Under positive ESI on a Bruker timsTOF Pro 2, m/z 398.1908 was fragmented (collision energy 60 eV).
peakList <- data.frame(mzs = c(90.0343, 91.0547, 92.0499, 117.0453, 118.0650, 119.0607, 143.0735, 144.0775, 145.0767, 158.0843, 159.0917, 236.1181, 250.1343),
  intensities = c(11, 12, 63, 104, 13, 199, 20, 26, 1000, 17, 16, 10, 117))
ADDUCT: [M+H]+
NEUTRAL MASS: 397.1824
CANDIDATE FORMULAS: C22H27N3O2S (+2.8 ppm), C12H25F2N9O2S (+3.8 ppm), C14H26F3N7OS (-9.2 ppm); 86 CHNOPSFCl formulas within 10 ppm
FORMULA: C22H27N3O2S
GROUPS: sulfone, aniline nitrogen, benzene ring, pyridine, imidazole
SMILES: Cc1cccc2nc(CNc3cccc(CS(=O)(=O)C4CCCCC4)c3)cn12
NAME: 3-[(cyclohexanesulfonyl)methyl]-N-({5-methylimidazo[1,2-a]pyridin-2-yl}methyl)aniline
